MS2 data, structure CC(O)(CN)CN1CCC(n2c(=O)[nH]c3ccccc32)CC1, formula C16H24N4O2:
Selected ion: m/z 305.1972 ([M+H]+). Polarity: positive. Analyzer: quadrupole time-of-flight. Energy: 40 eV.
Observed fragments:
large, above 30% of base peak	201.103 [C12H13N2O+], 187.087 [C11H11N2O+], 173.072 [C10H9N2O+]
medium, 5-30%	288.171 [C16H22N3O2+], 258.161 [C15H20N3O+], 230.130 [C13H16N3O+], 147.056 [C8H7N2O+], 124.113 [C8H14N+], 96.081 [C6H10N+]
small, below 5%	218.129 [C12H16N3O+], 136.112 [C9H14N+]
CCS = 173.1
